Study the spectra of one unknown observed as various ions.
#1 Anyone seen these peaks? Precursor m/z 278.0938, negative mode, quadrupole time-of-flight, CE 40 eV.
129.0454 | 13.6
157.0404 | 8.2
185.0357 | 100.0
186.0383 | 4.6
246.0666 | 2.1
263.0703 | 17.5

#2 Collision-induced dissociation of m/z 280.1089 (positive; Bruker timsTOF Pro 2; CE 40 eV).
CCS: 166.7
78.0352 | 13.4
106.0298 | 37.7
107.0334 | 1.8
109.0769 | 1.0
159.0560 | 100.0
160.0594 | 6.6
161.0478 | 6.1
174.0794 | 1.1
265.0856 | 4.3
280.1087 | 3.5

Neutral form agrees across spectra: 279.1011 from 278.0938 as [M-H]-; 279.1016 from 280.1089 as [M+H]+.
FORMULA	C16H13N3O2
FRAGMENTS	from the [M-H]- precursor, 263.0703 C15H9N3O2-, 185.0357 C10H5N2O2-, 157.0404 C9H5N2O-, 129.0454 C8H5N2-
SMILES	COc1ccc(NC(=O)c2cccnc2)c2cccnc12
